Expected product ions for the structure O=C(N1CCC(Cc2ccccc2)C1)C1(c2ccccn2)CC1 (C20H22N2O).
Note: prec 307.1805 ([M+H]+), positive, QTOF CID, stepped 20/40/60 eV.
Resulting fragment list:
strong (>30%): 91.055 [C7H7+] 117.058 [C8H7N+] 118.066 [C8H8N+] 146.061 [C9H8NO+] 307.181 [C20H23N2O+]
weak (<5%): 78.034 [C5H4N+]
CCS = 173.6
